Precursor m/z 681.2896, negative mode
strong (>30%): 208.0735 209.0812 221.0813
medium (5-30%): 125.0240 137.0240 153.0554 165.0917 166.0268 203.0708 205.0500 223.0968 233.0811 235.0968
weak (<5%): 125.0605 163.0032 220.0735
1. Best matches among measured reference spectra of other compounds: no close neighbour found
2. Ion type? [M-H]-
3. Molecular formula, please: C37H46O12
4. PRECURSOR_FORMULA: C37H45O12-
5. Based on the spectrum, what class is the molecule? Linear diarylheptanoids
6. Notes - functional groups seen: ketone; phenol; methoxy; benzene ring
7. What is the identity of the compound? Agrimol B
8. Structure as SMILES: CCCC(=O)c1c(O)c(Cc2c(O)c(Cc3c(O)c(C)c(OC)c(C(=O)CCC)c3O)c(O)c(C(=O)C(C)CC)c2O)c(O)c(C)c1OC
9. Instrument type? Orbitrap ID-X
10. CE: NCE 60%
